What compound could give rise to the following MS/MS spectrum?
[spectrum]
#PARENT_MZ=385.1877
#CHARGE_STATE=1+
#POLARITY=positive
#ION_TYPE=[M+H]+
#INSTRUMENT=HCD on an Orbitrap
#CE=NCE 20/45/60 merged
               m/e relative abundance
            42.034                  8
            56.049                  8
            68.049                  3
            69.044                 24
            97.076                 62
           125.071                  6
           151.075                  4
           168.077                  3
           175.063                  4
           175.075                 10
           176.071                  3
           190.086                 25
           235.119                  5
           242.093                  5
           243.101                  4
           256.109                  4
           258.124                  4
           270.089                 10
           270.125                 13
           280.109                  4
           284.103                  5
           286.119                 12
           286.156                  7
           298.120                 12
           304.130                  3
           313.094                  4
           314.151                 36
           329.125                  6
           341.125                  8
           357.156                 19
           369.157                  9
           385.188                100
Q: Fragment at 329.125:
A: C16H17N4O4+
Q: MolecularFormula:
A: C20H24N4O4
Q: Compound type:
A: Organoheterocyclic compounds > Imidazopyrimidines > Purines and purine derivatives
Q: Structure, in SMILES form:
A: CCn1c(=O)c2c(nc(C=Cc3ccc(OC)c(OC)c3)n2C)n(CC)c1=O
Q: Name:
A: Istradefylline
